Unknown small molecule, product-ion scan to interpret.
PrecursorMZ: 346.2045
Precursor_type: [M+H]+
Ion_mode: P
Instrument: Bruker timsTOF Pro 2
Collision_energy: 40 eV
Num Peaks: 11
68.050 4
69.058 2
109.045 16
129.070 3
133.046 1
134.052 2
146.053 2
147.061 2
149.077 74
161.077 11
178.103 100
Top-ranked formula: C18H24FN5O. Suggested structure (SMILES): Fc1cccc(C2CCCN2Cc2nnnn2CC2CCOCC2)c1.
